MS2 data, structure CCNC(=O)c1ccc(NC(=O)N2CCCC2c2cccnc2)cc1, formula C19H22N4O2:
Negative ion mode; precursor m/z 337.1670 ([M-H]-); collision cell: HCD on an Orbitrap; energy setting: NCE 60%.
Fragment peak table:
# major
41.998 / 92.050 / 118.029
# moderate
117.045 / 119.061 / 143.061 / 145.076
